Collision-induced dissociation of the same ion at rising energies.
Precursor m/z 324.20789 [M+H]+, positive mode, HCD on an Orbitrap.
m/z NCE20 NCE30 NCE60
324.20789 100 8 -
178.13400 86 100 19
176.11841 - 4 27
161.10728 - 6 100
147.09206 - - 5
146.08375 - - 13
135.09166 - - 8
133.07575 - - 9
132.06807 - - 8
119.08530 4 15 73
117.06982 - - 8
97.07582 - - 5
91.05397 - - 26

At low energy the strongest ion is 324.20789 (C20H26N3O+), but at high energy 161.10728 (C10H13N2+) outgrows it.
1. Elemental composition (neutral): C20H25N3O
2. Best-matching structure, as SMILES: c1cc(CC(=O)N2CCC(c3nccc(C)n3)CC2)ccc1CC
